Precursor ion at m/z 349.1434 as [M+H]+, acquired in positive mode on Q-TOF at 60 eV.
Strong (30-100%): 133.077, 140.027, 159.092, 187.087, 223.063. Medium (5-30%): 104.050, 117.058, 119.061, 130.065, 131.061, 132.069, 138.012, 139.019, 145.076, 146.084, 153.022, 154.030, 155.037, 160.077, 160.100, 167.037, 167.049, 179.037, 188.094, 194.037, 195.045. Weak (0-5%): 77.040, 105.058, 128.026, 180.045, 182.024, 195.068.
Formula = C17H21ClN4O2
Smiles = c1(CNc2cc(N3CCCC3=O)ccc2Cl)nc(CC(C)C)no1
Name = 1-[4-chloro-3-({[3-(2-methylpropyl)-1,2,4-oxadiazol-5-yl]methyl}amino)phenyl]pyrrolidin-2-one
